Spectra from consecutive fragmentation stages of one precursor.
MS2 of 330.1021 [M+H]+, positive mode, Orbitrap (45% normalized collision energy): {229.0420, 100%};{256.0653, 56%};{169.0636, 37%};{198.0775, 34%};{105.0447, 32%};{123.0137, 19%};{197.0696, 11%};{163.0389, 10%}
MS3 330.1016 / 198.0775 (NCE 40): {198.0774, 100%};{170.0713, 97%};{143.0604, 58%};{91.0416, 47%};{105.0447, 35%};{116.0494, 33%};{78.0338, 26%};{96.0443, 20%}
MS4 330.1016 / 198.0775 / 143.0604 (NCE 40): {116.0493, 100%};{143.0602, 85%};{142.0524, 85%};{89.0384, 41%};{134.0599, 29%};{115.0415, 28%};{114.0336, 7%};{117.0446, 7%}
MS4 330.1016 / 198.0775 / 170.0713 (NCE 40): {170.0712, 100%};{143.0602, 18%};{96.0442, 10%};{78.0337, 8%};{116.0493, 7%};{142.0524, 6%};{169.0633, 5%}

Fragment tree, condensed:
C15H16N5O2S+, minus C5H8O2S gives C10H8N5+, minus CHN3 gives C9H7N2+
C15H16N5O2S+, minus C5H8O2S gives C10H8N5+, minus N2 gives C10H8N3+
Elemental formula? C15H15N5O2S
What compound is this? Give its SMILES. CCOC(=O)C(C)Sc1ccc2nnc(-c3cccnc3)n2n1
